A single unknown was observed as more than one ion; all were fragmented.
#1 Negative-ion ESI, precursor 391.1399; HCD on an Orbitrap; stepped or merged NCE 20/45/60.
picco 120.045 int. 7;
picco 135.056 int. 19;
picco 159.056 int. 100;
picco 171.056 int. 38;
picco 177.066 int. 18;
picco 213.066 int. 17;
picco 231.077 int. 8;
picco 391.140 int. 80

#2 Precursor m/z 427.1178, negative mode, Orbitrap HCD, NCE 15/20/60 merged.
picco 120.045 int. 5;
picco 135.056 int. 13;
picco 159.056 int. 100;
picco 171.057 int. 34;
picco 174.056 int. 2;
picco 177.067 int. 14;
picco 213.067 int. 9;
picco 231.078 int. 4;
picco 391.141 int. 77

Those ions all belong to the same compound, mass 392.1472 from 391.1399 as [M-H]-; 392.1484 from 427.1178 as [M+Cl]-.
Question: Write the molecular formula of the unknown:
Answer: C21H20N4O4
Question: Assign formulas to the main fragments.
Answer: from the [M-H]- precursor, 213.066 C12H9N2O2-; 177.066 C9H9N2O2-; 171.056 C10H7N2O-; 159.056 C9H7N2O-; 135.056 C7H7N2O-
Question: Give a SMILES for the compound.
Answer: O=C(CCCc1nc(=O)c2ccccc2[nH]1)Nc1ccc2c(c1)OCC(=O)N2C
